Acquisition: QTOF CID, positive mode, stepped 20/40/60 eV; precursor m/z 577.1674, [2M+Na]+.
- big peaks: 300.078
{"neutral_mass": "277.0885", "formula": "C13H15N3O2S", "rdbe": "8"}
